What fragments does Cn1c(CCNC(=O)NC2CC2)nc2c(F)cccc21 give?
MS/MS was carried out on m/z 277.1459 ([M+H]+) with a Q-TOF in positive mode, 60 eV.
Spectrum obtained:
83.031 <8.1>, 110.041 <12.0>, 122.041 <15.5>, 123.049 <4.8>, 124.057 <9.8>, 129.045 <14.0>, 136.046 <8.9> [C7H5FN2+], 137.052 <8.9> [C7H6FN2+], 149.052 <100.0> [C8H6FN2+], 151.067 <10.2> [C8H8FN2+], 161.052 <10.6> [C9H6FN2+], 162.060 <9.0> [C9H7FN2+], 163.068 <27.9> [C9H8FN2+], 164.075 <23.9> [C9H9FN2+], 165.083 <19.5> [C9H10FN2+], 177.083 <33.6> [C10H10FN2+]
